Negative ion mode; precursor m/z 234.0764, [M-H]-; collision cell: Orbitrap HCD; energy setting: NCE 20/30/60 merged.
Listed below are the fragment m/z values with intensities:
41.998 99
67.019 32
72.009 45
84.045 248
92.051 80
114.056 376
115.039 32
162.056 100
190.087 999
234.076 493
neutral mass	235.0845
precursor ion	C12H12NO4-
fragments	190.087 C11H12NO2-, 114.056 C5H8NO2-, 84.045 C4H6NO-
formula	C12H13NO4
groups	carboxylic acid, amide, benzene ring
smiles	O=C(O)c1cccc(NC(=O)C2CCCO2)c1
